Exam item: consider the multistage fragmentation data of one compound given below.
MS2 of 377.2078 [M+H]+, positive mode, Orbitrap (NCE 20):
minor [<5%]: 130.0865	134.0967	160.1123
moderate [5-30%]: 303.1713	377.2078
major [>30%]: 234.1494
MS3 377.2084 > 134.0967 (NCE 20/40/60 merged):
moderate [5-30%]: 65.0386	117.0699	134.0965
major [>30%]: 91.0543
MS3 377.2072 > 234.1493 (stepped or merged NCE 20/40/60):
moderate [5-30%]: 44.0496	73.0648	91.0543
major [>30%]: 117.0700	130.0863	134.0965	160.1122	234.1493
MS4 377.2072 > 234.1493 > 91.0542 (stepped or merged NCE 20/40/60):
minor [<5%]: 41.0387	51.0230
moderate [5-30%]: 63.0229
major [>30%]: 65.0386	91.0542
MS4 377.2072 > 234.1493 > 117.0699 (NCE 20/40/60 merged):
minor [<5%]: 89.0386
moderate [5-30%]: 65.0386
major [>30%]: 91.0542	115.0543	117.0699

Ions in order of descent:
C20H29N2O5+ -(C11H17NO5)-> C9H12N+
C20H29N2O5+ -(C6H9NO3)-> C14H20NO2+ -(C7H13NO2)-> C7H7+
C20H29N2O5+ -(C6H9NO3)-> C14H20NO2+ -(C5H11NO2)-> C9H9+
FORMULA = C20H28N2O5
SMILES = CCOC(=O)C(CCc1ccccc1)NC(C)C(=O)N1CCCC1C(=O)O
NAME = enalapril
